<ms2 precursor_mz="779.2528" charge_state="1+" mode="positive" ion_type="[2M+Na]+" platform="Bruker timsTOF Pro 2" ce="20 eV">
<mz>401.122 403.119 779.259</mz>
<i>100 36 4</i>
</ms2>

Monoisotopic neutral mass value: 378.1322
Proposed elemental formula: C17H22ClF3N2O2
